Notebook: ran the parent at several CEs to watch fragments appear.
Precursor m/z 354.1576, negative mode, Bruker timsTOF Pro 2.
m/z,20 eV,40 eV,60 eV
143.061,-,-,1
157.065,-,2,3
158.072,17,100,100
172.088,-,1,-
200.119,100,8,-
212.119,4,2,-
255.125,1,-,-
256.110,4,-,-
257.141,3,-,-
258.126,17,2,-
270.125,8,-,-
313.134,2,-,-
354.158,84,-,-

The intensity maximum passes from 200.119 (C12H14N3-) at low energy to 158.072 (C9H8N3-) at high energy.
Adduct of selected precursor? [M-H]-
Key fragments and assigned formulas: 258.126 C14H16N3O2-; 200.119 C12H14N3-; 158.072 C9H8N3-
Provide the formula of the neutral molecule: C18H21N5O3
Output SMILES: Cc1noc(COCC(=O)Nc2cc(-c3ccccc3)nn2C(C)C)n1
Name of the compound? 2-[(3-methyl-1,2,4-oxadiazol-5-yl)methoxy]-N-[3-phenyl-1-(propan-2-yl)-1H-pyrazol-5-yl]acetamide
